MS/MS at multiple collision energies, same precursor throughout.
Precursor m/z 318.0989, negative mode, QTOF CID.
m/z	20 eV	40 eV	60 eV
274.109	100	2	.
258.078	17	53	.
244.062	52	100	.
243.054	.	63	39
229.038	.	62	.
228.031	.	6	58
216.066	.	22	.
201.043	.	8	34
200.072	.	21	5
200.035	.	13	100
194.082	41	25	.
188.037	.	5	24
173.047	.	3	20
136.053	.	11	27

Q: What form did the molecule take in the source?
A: [M-H]-
Q: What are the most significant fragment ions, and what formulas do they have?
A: 274.109 C15H16NO4-; 258.078 C14H12NO4-; 244.062 C13H10NO4-; 243.054 C13H9NO4-; 194.082 C10H12NO3-; 136.053 C8H8O2-
Q: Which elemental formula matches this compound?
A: C16H17NO6
Q: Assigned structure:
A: C(=O)(O)c1ccc(CNC(=O)c2cc(OC)c(C)c(OC)c2)o1
